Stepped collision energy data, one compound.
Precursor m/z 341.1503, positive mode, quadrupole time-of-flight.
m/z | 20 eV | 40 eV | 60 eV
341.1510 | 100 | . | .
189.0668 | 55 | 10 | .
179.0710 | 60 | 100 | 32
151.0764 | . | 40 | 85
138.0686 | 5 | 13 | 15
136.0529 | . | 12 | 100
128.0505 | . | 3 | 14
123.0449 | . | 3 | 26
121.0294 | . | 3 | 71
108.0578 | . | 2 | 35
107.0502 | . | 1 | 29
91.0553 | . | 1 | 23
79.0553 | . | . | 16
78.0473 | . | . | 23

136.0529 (C8H8O2+) becomes the base peak at high energy, while 341.1510 (C19H21N2O4+) holds that role at low energy.
Q: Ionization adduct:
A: [M+H]+
Q: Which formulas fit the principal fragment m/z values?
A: 189.0668 C10H9N2O2+, 179.0710 C10H11O3+, 151.0764 C9H11O2+, 138.0686 C8H10O2+, 136.0529 C8H8O2+, 128.0505 C9H6N+, 108.0578 C7H8O+, 107.0502 C7H7O+
Q: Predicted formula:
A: C19H20N2O4
Q: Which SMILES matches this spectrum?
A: c1(C)cc(OC)c(OC)cc1C(=O)Nc1ccc2c(c1)C(=O)NCC2
